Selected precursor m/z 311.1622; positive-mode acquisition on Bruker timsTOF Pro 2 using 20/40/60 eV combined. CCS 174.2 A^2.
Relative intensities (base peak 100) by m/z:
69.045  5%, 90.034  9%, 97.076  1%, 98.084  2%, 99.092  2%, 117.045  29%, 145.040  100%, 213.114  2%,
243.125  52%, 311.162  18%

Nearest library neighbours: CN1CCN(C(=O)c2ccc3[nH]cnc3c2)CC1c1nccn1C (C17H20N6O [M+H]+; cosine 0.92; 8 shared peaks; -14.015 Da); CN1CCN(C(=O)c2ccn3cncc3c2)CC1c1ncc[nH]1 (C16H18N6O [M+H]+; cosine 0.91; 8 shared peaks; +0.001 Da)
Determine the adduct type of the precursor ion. [M+H]+
Which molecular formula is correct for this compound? C16H18N6O
Top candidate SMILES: CN1CCN(C(=O)c2ccc3[nH]ncc3c2)CC1c1ncc[nH]1
Chemical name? 5-[3-(1H-imidazol-2-yl)-4-methylpiperazine-1-carbonyl]-1H-indazole
